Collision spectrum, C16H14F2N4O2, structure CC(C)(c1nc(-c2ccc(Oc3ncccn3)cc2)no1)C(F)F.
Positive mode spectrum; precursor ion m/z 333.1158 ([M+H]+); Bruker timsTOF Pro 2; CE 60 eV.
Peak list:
155.061:100 171.056:86 170.072:44 129.053:29 116.050:26 198.067:23 65.020:18 130.062:18 128.050:14 97.040:13 90.034:12 143.061:11
Ion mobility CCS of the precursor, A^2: 188.6
